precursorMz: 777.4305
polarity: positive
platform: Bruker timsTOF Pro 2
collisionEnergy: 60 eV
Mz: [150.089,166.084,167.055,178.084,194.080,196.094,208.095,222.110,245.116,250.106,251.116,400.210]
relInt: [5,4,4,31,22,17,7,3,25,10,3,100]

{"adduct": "[2M+Na]+", "formula": "C21H31NO5", "fragments": "400.210 C21H31NNaO5+; 250.106 C11H17NNaO4+; 208.095 C9H15NNaO3+; 196.094 C8H15NNaO3+; 194.080 C8H13NNaO3+; 178.084 C8H13NNaO2+; 166.084 C7H13NNaO2+; 150.089 C7H13NNaO+", "smiles": "Cc1ccc(C(C)C)c(OC(C)C(=O)N(CCC(=O)O)C2CCOCC2)c1", "name": "3-{2-[5-methyl-2-(propan-2-yl)phenoxy]-N-(oxan-4-yl)propanamido}propanoic acid"}
